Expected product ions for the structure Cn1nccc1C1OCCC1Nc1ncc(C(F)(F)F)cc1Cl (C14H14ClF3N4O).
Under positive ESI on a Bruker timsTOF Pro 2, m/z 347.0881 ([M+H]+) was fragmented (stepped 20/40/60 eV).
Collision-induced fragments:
151.087:100 347.089:80 329.078:41 83.061:18 265.035:18 95.061:17 133.076:17 209.010:9 179.982:9 317.078:8 109.040:7
